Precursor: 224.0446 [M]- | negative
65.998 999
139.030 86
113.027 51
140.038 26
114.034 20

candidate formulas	C10H4N6O (-2.7 ppm), C12H7F3O (-3.8 ppm), C7H13O6P (-4.1 ppm); 12 CHNOPSFCl formulas within 5 ppm
formula	C10H4N6O
groups	ketone, benzene ring
smiles	c12ccccc1C(=O)c1nc3nnnn3nc1-2
instrument	Orbitrap ID-X
collision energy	NCE 60
